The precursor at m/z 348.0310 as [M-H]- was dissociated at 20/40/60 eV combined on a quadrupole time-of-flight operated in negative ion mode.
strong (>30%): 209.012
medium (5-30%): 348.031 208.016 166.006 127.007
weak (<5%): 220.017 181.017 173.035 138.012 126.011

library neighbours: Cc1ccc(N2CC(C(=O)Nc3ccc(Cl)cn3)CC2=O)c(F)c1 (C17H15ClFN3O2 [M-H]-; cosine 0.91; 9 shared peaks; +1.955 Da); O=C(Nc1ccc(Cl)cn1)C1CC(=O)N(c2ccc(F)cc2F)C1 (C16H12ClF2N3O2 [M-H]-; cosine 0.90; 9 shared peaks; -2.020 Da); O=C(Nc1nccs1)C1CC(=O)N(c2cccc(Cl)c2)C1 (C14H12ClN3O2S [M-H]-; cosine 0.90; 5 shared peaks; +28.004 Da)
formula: C16H13Cl2N3O2
fragments: 209.012 C9H6ClN2O2-, 208.016 C10H7ClNO2-, 181.017 C8H6ClN2O-, 166.006 C8H5ClNO-, 127.007 C5H4ClN2-
smiles: O=C(Nc1ccc(Cl)cn1)C1CC(=O)N(c2ccccc2Cl)C1
